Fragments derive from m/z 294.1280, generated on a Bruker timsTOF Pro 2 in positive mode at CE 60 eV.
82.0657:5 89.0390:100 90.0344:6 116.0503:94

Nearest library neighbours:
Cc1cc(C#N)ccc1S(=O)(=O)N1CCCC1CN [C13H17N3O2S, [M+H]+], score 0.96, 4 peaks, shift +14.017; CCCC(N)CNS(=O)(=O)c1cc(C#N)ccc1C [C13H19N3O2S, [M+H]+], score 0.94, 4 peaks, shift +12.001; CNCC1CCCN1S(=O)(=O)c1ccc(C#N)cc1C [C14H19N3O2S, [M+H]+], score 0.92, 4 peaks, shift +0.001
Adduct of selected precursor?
[M+H]+
Candidate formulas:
C14H19N3O2S (+3.2 ppm), C12H21FNO4P (+5.1 ppm), C8H19ClF3N5O (-7.8 ppm), C16H20ClNO2 (+8.4 ppm); 28 CHNOPSFCl formulas within 10 ppm
Which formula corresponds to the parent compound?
C14H19N3O2S
Assign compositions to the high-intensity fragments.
116.0503 C8H6N+; 89.0390 C7H5+; 82.0657 C5H8N+
Elucidated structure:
CNC1CCN(S(=O)(=O)c2cc(C#N)ccc2C)CC1
